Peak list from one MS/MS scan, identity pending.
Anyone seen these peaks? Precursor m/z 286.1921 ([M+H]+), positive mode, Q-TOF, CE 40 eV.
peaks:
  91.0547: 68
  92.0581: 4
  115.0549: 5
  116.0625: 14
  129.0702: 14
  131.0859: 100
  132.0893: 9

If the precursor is [M+H]+, then M = 286.1921 - 1.0073 = 285.1848 Da.
Of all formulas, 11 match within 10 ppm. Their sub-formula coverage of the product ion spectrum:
C14H24FN3O2 -1.5 ppm, 45%
C17H23N3O +2.5 ppm, 94%
C7H21F2N9O +3.9 ppm, 53%
C7H24FN9S -3.9 ppm, 47%
C10H20FN9 +7.9 ppm, 85%
C17H23N3O was retained as the molecular formula: +2.5 ppm, RDBE 8, best fragment agreement.
How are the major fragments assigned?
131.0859 C10H11+, loss of C7H13N3O
129.0702 C10H9+, loss of C7H15N3O
116.0625 C9H8+, loss of C8H16N3O
115.0549 C9H7+, loss of C8H17N3O
91.0547 C7H7+, loss of C10H17N3O; benzyl/tropylium
Substructure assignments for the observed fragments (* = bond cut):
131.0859 *CC(C)=Cc1ccccc1
129.0702 *CC(C)=Cc1ccccc1
116.0625 *C(C)=Cc1ccccc1
115.0549 *C(C)=Cc1ccccc1
Verdict: CC(=Cc1ccccc1)CN1CCC2C(C1)NC(=O)N2C (formula C17H23N3O).
